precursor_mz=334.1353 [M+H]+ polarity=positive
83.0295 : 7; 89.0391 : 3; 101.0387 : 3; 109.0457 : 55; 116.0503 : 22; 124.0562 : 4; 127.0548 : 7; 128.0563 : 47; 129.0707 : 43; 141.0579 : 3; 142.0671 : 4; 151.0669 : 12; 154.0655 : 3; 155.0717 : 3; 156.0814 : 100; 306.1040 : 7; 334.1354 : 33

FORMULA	C20H16FN3O
DIAGNOSTIC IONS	109.0457 = fluorobenzyl
SMILES	c1ccc(C#N)cc1C1(c2nc(Cc3cccc(F)c3)no2)CCC1
NAME	3-(1-{3-[(3-fluorophenyl)methyl]-1,2,4-oxadiazol-5-yl}cyclobutyl)benzonitrile
INSTRUMENT	Bruker timsTOF Pro 2
COLLISION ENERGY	stepped 20/40/60 eV
CCS	175.9
